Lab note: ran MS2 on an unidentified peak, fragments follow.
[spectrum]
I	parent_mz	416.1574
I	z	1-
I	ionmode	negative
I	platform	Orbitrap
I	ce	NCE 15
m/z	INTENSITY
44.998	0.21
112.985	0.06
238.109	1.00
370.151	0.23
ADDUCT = [M+HCOO]-
FORMULA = C18H21N5O4
SMILES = OCC1OC(n2cnc3c(NCCc4ccccc4)ncnc32)C(O)C1O
